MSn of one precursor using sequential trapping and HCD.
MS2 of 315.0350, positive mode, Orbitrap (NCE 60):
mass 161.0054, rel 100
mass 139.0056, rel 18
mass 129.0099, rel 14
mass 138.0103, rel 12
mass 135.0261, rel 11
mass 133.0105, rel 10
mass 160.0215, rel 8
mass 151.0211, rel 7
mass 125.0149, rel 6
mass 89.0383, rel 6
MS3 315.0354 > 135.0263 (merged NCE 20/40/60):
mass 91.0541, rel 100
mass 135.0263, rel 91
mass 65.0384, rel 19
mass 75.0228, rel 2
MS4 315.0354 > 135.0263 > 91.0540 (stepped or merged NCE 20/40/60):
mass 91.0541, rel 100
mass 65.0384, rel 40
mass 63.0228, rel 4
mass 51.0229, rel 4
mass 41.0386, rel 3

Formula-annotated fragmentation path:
C16H12ClN2OS+ -(C8H5ClN2O)-> C8H7S+ -(CS)-> C7H7+
Ion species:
[M+H]+
Give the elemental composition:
C16H11ClN2OS
Connectivity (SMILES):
O=C(NN=Cc1cccc(Cl)c1)c1csc2ccccc12
